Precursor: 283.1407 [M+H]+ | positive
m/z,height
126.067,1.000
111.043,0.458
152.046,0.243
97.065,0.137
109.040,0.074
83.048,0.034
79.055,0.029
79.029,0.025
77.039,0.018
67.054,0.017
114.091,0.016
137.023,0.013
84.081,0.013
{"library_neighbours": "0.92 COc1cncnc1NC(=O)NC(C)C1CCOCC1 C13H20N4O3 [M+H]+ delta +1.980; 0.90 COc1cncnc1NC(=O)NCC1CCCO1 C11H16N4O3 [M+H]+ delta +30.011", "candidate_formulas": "C12H18N4O4 (+2.2 ppm), C10H20F2N4OS (+3.0 ppm), C14H25Cl2F (+6.0 ppm), C11H22O8 (+6.9 ppm), C12H21ClF2N2O (+8.4 ppm); 21 CHNOPSFCl formulas within 10 ppm", "formula": "C12H18N4O4", "smiles": "COc1cncnc1NC(=O)NCC1(O)CCOCC1", "instrument": "Bruker timsTOF Pro 2", "collision_energy": "40 eV", "ccs": "164.8"}
